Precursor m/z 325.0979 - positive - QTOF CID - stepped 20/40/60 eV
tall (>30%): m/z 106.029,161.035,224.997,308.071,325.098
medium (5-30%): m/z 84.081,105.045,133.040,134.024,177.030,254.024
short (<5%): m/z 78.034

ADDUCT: [M+H]+
PRECURSOR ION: C13H17N4O4S+
FRAGMENTS: 308.071 C13H14N3O4S+, 254.024 C9H8N3O4S+, 224.997 C8H5N2O4S+, 161.035 C8H5N2O2+, 133.040 C7H5N2O+, 84.081 C5H10N+
FORMULA: C13H16N4O4S
RDBE: 8
GROUPS: primary amine; sulfonamide; benzene ring; pyrrolidine; pyrimidine
SMILES: NCC1CCCN1S(=O)(=O)c1ccc2[nH]c(=O)[nH]c(=O)c2c1
